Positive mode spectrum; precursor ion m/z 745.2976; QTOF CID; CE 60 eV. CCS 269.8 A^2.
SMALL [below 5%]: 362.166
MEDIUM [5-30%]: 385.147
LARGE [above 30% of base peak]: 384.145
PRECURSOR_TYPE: [2M+Na]+. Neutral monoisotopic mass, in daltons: 361.1550. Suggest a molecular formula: C17H20FN5O3.
